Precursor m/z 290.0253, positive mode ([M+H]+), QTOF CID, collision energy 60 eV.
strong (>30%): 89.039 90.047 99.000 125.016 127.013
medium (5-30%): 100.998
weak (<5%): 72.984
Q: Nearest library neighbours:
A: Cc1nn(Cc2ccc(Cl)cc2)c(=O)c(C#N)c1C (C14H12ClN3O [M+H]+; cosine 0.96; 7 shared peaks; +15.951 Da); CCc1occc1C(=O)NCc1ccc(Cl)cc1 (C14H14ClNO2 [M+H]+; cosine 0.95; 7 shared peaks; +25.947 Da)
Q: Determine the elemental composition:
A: C11H12ClNO4S
Q: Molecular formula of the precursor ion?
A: C11H13ClNO4S+
Q: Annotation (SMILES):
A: Cc1cc(S(=O)(=O)N2CCC2C(=O)O)ccc1Cl
